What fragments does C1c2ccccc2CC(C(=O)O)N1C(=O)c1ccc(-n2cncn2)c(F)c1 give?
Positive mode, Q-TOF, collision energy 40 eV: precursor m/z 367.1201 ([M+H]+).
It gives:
TALL [above 30% of base peak]	163.0416,208.0528,219.0684,323.1317
MEDIUM [5-30%]	190.0421,192.0579,339.1264,367.1218
Collision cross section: 196.5
